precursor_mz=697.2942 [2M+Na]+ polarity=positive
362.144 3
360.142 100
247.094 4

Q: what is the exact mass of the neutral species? 337.1525. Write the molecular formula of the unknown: C17H23NO6. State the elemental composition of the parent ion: C34H46N2NaO12+. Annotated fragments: 360.142 C17H23NNaO6+. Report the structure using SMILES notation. O(CCCC(=O)N1CCOCC1C(=O)O)c1ccccc1OCC. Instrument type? Bruker timsTOF Pro 2. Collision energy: 40 eV. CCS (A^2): 238.0.
